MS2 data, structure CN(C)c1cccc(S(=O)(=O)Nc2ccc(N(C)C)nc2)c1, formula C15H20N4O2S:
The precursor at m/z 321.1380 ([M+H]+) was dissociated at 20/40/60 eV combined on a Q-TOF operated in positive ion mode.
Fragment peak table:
95.0614/0.15
109.0770/0.02
110.0849/0.24
122.0722/0.36
136.0878/0.11
137.0955/0.36
321.1385/1.00
